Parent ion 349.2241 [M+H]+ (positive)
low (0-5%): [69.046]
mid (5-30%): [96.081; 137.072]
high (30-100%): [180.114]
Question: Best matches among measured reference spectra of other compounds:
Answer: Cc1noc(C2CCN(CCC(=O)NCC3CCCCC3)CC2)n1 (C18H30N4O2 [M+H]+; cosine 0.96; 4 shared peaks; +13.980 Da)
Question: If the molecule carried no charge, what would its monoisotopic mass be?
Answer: 348.2161
Question: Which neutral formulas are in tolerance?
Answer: C15H29FN4O4 (-1.3 ppm), C18H28N4O3 (+2.0 ppm), C11H25FN10O2 (+6.4 ppm); 22 CHNOPSFCl formulas within 10 ppm
Question: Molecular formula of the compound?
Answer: C18H28N4O3
Question: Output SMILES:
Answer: Cc1noc(C2CCN(CC(=O)N3CCOC4CCCCC43)CC2)n1
Question: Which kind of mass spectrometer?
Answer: Bruker timsTOF Pro 2
Question: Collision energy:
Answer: 40 eV
Question: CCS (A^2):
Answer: 192.5
